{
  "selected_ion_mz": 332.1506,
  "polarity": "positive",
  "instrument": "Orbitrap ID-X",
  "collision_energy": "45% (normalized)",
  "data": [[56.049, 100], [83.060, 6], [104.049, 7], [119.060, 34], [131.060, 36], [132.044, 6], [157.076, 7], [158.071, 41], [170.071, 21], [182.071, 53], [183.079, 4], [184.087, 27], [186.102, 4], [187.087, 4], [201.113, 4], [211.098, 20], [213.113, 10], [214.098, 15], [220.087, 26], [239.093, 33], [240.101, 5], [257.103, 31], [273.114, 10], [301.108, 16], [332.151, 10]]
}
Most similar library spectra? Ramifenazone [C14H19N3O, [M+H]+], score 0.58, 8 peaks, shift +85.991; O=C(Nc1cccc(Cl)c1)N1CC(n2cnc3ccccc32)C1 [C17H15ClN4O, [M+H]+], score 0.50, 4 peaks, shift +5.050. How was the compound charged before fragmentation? [M+H]+. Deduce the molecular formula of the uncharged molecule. C19H17N5O. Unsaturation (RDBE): 14. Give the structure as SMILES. Cc1c(N=Cc2nc3ccccc3[nH]2)c(=O)n(-c2ccccc2)n1C.
